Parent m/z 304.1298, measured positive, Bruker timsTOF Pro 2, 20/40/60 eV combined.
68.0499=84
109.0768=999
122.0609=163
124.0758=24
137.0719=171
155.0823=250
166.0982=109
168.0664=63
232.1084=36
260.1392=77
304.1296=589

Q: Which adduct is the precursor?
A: [M+H]+
Q: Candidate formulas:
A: C9H23Cl2N5O2 (-1.2 ppm), C15H17N3O4 (+2.0 ppm), C16H13N7 (-2.4 ppm), C18H16F3N (-3.2 ppm); 37 CHNOPSFCl formulas within 10 ppm
Q: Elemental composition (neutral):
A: C15H17N3O4
Q: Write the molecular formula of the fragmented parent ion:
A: C15H18N3O4+
Q: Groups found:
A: carboxylic acid, amide, furan, pyrazole
Q: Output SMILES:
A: Cc1nn(C)cc1CC(=O)N1CCc2occc2C1C(=O)O
